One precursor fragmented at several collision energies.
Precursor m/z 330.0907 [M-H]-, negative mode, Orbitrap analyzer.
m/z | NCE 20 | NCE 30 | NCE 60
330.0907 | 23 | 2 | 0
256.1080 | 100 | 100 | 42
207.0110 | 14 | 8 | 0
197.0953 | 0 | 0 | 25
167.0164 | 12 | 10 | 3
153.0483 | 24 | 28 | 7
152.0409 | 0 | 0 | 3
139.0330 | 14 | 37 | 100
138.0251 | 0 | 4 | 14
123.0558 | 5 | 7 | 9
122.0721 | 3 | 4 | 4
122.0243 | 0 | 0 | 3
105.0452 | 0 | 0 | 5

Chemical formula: C16H17N3O3S
What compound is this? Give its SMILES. Cc1cc(SCC(=O)Nc2cccc(C(=O)OC)c2)nc(C)n1
